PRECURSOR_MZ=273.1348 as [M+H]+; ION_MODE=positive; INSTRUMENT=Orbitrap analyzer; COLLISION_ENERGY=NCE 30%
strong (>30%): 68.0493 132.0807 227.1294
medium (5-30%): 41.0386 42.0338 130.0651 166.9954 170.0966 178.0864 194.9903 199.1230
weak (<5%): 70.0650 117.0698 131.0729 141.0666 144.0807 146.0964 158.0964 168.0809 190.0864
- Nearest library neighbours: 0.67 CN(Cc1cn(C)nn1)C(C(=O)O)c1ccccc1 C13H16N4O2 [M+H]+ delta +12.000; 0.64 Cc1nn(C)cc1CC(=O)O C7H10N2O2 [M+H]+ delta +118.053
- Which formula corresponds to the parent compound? C14H16N4O2
- Precursor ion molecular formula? C14H17N4O2+
- Please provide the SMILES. Cn1cc(CN2Cc3ccccc3CC2C(=O)O)nn1
